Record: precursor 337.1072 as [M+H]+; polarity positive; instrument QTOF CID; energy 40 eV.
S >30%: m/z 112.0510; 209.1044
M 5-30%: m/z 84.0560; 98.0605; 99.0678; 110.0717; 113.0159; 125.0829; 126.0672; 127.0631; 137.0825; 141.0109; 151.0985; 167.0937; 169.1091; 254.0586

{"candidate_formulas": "C15H17ClN4O3 (+3.0 ppm), C21H12N4O (-3.5 ppm), C13H21O8P (+7.5 ppm); 94 CHNOPSFCl formulas within 10 ppm", "formula": "C15H17ClN4O3", "smiles": "Cn1cnnc1C1CN(C(=O)COc2ccccc2Cl)CCO1", "name": "2-(2-chlorophenoxy)-1-[2-(4-methyl-4H-1,2,4-triazol-3-yl)morpholin-4-yl]ethan-1-one"}
